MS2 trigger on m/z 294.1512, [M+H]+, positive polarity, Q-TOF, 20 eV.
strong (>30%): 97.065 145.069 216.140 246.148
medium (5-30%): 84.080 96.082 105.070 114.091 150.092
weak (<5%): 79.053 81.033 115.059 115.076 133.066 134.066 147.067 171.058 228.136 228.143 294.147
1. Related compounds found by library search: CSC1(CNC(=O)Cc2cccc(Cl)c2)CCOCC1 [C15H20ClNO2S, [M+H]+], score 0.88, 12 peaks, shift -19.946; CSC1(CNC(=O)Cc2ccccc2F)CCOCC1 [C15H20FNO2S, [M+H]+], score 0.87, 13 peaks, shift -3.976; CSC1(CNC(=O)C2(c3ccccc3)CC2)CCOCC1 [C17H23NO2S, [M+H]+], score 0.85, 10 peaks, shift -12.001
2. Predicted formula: C16H23NO2S
3. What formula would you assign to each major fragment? 246.148 C15H20NO2+; 145.069 C7H13OS+; 97.065 C6H9O+
4. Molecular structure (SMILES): CSC1(CNC(=O)Cc2cccc(C)c2)CCOCC1
